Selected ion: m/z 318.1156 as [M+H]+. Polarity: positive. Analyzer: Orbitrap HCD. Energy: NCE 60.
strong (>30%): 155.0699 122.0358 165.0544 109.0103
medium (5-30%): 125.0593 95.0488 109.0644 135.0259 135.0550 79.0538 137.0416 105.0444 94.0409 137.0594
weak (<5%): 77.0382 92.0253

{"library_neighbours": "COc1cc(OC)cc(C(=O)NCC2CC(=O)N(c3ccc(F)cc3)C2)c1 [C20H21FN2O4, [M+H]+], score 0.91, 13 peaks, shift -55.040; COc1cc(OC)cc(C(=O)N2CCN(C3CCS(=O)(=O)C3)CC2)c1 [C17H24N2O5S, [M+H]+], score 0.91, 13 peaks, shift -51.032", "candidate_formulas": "C17H19NO3S (-0.8 ppm), C15H13F2N5O (-1.6 ppm), C14H17F2NO5 (+2.7 ppm), C10H25ClN3O2PS (-3.3 ppm), C12H22F3NOS2 (-3.7 ppm); 24 CHNOPSFCl formulas within 5 ppm", "formula": "C17H19NO3S", "fragments": "165.0544 C9H9O3+; 135.0259 C8H7S+; 125.0593 C7H9O2+; 122.0358 C7H6O2+; 109.0644 C7H9O+; 109.0103 C6H5S+; 95.0488 C6H7O+; 79.0538 C6H7+", "smiles": "COc1cc(OC)cc(C(=O)NCCSc2ccccc2)c1"}
